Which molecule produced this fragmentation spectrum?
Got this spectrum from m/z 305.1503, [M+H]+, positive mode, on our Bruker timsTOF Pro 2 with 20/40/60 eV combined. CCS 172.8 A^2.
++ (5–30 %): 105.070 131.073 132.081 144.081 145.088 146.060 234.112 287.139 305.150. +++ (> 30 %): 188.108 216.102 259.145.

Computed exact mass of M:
304.1423
Annotated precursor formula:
C16H21N2O4+
Which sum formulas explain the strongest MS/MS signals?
287.139 C16H19N2O3+, 259.145 C15H19N2O2+, 216.102 C13H14NO2+, 188.108 C12H14NO+, 146.060 C9H8NO+, 144.081 C10H10N+, 132.081 C9H10N+, 105.070 C8H9+
m/z 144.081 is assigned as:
C10H10N+
Which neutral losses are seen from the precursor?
H2O (water) to 287.139; CH2O2 (formic acid (or H2O + CO)) to 259.145
From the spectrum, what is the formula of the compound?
C16H20N2O4
Total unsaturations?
8
What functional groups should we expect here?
carboxylic acid, amide, lactam, benzene ring
Which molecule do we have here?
2-{1-[1-(3,4-dimethylphenyl)-2-oxopyrrolidin-3-yl]-N-methylformamido}acetic acid
Molecular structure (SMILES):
Cc1ccc(N2CCC(C(=O)N(C)CC(=O)O)C2=O)cc1C
